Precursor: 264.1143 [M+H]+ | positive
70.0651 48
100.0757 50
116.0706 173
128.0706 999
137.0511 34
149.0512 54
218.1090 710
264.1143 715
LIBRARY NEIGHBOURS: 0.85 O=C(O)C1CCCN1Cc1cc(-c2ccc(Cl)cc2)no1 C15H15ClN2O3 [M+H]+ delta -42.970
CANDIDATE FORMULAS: C13H14FN3O2 (+0.1 ppm), C15H18ClNO (-2.5 ppm), C8H15ClFN7 (+3.3 ppm); 9 CHNOPSFCl formulas within 5 ppm
FORMULA: C13H14FN3O2
NEUTRAL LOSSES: CH2O2 (formic acid (or H2O + CO)) to 218.1090
SMILES: O=C(O)C1CCCN1Cc1nc2c(F)cccc2[nH]1
INSTRUMENT: Orbitrap ID-X
COLLISION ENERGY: NCE 20
